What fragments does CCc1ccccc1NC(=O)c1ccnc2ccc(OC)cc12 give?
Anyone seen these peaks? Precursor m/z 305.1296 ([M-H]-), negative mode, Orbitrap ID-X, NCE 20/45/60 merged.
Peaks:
Peak,M/Z,RA,Ion
1,128.050,35,C9H6N-
2,130.065,6,C9H8N-
3,143.037,16,C9H5NO-
4,144.045,5,C9H6NO-
5,146.024,6,
6,158.060,36,C10H8NO-
7,305.130,100,
